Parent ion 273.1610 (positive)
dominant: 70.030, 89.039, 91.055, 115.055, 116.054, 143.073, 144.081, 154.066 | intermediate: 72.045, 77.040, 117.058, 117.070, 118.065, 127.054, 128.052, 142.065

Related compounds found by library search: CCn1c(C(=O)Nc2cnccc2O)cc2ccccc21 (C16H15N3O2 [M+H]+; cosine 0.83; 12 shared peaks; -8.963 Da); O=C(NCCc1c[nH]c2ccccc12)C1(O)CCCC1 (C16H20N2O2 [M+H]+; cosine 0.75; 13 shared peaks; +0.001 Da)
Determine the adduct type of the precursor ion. [M+H]+
Write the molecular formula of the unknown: C16H20N2O2
Precursor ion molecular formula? C16H21N2O2+
Is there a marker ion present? 77.040 = phenyl
Can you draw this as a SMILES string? CCn1c(C(=O)N2CCOCC2C)cc2ccccc21
MS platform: Bruker timsTOF Pro 2
CE: 60 eV
